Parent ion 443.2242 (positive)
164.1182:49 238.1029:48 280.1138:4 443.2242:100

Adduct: [M+H]+
Candidate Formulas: C27H27FN4O (+0.1 ppm), C21H41Cl2O3P (-0.3 ppm), C18H33ClF2N4O4 (+2.5 ppm), C17H33F6N2O2P (-3.3 ppm), C14H31F5N6O2S (+4.5 ppm); 67 CHNOPSFCl formulas within 5 ppm
Formula: C27H27FN4O
Precursor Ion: C27H28FN4O+
Groups: amide; benzene ring; pyridine; indole; piperazine; aryl fluoride
Name: 3-{1-[(2-FLUOROPHENYL)METHYL]-1H-INDOL-3-YL}-1-[4-(PYRIDIN-2-YL)PIPERAZIN-1-YL]PROPAN-1-ONE
Smiles: O=C(CCc1cn(Cc2ccccc2F)c2ccccc12)N1CCN(c2ccccn2)CC1
Instrument: Orbitrap ID-X
Collision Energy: NCE 20%
